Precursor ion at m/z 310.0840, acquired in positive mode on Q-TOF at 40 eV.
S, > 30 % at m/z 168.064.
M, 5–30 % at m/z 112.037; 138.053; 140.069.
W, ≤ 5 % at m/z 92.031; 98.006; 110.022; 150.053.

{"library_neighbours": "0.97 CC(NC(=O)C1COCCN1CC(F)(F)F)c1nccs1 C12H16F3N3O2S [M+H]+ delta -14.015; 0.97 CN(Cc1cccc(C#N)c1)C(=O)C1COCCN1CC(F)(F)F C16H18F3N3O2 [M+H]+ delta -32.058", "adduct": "[M+H]+", "formula": "C11H14F3N3O2S", "rdbe": "5", "smiles": "O=C(NCc1nccs1)C1COCCN1CC(F)(F)F"}
